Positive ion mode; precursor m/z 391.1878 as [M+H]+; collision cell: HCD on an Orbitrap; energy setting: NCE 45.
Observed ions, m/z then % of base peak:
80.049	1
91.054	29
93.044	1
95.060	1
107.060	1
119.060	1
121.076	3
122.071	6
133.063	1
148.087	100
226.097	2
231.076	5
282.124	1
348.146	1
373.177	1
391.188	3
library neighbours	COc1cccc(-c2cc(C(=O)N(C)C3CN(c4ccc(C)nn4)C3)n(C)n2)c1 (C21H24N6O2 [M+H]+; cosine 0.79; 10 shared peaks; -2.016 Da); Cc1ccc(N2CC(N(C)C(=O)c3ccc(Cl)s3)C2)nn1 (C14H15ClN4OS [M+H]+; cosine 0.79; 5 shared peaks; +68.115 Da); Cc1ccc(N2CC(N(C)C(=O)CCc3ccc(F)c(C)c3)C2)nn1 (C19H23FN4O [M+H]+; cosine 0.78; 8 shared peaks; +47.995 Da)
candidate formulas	C12H24FN10O2P (0.0 ppm), C21H22N6O2 (+0.3 ppm), C15H27ClF4N4O (-1.1 ppm), C14H32Cl2N4O4 (+1.2 ppm), C19H27N4O3P (-4.0 ppm); 54 CHNOPSFCl formulas within 5 ppm
formula	C21H22N6O2
fragments	148.087 C8H10N3+; 122.071 C6H8N3+; 91.054 C7H7+
diagnostic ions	91.054 = benzyl/tropylium
smiles	Cc1ccc(N2CC(N(C)C(=O)c3ccc(=O)n(Cc4ccccc4)n3)C2)nn1
